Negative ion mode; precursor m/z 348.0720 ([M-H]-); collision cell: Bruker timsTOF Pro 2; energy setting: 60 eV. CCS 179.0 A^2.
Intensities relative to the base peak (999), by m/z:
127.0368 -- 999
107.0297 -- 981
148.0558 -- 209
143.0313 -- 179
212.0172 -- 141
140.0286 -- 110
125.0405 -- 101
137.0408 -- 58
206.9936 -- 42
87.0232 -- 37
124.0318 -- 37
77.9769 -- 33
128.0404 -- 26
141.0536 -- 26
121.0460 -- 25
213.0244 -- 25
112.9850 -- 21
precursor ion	C14H16F2NO5S-
formula	C14H17F2NO5S
rdbe	6
groups	carboxylic acid, sulfonamide, benzene ring, morpholine, aryl fluoride
smiles	Cc1cc(F)c(S(=O)(=O)N2CC(C)(C)OCC2C(=O)O)cc1F
